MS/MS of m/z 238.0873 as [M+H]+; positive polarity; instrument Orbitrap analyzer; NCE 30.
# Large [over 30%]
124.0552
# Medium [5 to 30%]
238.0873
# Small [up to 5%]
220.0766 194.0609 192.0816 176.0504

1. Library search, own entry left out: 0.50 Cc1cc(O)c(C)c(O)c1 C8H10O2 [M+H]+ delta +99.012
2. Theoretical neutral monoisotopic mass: 237.0801
3. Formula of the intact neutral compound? C12H12FNO3
4. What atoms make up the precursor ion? C12H13FNO3+
5. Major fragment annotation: 124.0552 C7H7FN+
6. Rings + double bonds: 7
7. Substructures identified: carboxylic acid, lactam, benzene ring, aryl fluoride
8. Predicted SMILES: O=C(O)C1CCC(=O)N(c2cccc(F)c2)C1
9. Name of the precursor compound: 1-(3-fluorophenyl)-6-oxopiperidine-3-carboxylic acid
